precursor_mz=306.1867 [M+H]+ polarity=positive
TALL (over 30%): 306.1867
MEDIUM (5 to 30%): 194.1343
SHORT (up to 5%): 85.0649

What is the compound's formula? C18H24FNO2. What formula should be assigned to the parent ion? C18H25FNO2+. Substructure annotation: amide, benzene ring, aryl fluoride. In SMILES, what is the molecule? O=C(C1CCOCC1)N1CCCCC(c2ccc(F)cc2)C1. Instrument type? Orbitrap ID-X. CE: NCE 20%.
